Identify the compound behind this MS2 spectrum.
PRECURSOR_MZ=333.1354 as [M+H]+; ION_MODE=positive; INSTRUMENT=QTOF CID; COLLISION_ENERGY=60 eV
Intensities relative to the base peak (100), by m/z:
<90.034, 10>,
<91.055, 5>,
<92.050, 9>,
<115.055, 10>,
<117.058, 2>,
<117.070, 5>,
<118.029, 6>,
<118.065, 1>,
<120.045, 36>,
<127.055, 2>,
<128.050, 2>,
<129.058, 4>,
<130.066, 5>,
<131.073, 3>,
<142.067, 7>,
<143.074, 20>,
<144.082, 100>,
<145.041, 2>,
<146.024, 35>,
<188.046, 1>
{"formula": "C19H16N4O2", "smiles": "Cc1cccc2[nH]cc(CC(=O)Nc3ccc(-c4nnco4)cc3)c12"}
